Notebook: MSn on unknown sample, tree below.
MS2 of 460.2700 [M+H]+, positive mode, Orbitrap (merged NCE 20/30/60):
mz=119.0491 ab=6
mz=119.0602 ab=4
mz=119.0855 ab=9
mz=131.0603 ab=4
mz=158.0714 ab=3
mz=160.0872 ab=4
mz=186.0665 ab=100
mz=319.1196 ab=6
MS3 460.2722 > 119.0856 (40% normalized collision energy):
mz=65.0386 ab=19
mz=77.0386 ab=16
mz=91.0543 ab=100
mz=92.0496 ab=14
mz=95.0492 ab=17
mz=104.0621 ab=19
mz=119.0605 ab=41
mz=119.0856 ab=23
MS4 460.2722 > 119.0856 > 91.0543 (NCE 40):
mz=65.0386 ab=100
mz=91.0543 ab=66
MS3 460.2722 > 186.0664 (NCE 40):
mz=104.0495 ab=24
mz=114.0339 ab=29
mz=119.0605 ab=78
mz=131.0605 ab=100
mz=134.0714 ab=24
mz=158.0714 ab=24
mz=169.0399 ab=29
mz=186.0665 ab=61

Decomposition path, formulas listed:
C27H34N5O2+ -(C17H26N2O)-> C10H8N3O+
Formula	C27H33N5O2
Class	Azoles / Pyrazoles
Smiles	N(CCCC1CCCCC1)C(=O)c1ccc(CNC(=O)c2cnn(-c3ccccc3)c2N)cc1
